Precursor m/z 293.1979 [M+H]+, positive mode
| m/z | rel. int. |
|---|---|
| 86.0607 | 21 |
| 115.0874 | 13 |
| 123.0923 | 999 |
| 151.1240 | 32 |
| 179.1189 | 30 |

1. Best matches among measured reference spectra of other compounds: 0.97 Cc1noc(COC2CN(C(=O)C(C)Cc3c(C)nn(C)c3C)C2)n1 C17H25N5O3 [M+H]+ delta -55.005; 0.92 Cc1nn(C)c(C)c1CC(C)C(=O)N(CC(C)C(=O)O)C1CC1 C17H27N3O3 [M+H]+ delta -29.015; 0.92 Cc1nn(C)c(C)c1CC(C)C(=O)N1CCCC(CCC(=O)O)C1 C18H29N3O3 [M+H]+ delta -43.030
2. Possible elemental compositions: C15H24N4O2 (+2.4 ppm), C15H32OS2 (+4.0 ppm), C10H25ClN8 (+5.3 ppm); 10 CHNOPSFCl formulas within 10 ppm
3. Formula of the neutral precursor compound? C15H24N4O2
4. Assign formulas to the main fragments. 179.1189 C10H15N2O+; 151.1240 C9H15N2+; 123.0923 C7H11N2+
5. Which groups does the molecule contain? amide, pyrazole
6. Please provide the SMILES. Cc1c(CC(C)C(=O)N2CC(C(=O)NC)C2)c(C)nn1C
7. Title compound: N-methyl-1-[2-methyl-3-(1,3,5-trimethyl-1H-pyrazol-4-yl)propanoyl]azetidine-3-carboxamide
8. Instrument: Bruker timsTOF Pro 2
9. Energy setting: 40 eV
10. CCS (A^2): 164.1
